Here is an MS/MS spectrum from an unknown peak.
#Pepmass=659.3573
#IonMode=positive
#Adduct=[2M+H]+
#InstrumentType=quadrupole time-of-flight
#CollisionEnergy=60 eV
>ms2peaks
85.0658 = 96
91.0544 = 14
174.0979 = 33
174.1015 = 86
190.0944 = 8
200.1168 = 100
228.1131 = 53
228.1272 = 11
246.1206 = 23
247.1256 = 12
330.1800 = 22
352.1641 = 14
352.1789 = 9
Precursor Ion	C36H47N6O6+
Formula	C18H23N3O3
Rdbe	9
Smiles	Cc1ccccc1-c1cc(NC(=O)C(C)OCC2CCCO2)[nH]n1
